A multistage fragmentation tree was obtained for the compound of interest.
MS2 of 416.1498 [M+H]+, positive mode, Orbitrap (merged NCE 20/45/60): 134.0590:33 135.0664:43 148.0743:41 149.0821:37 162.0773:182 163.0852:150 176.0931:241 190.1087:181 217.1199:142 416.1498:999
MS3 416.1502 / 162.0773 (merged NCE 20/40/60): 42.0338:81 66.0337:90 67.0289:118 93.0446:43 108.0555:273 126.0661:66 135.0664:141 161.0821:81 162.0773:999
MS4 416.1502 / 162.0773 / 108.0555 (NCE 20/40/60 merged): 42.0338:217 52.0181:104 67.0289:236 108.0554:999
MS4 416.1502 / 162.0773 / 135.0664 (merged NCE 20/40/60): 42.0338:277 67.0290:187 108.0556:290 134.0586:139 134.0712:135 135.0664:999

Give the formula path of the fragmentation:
C18H22N7O3S+, minus C11H14N2O3S gives C7H8N5+, minus C2H2N2 gives C5H6N3+
C18H22N7O3S+, minus C11H14N2O3S gives C7H8N5+, minus CHN gives C6H7N4+
1. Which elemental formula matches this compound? C18H21N7O3S
2. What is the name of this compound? N-{4-[(4-{3-METHYL-[1,2,4]TRIAZOLO[4,3-B]PYRIDAZIN-7-YL}PIPERAZIN-1-YL)SULFONYL]PHENYL}ACETAMIDE
3. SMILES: CC(=O)Nc1ccc(S(=O)(=O)N2CCN(c3cnn4c(C)nnc4c3)CC2)cc1
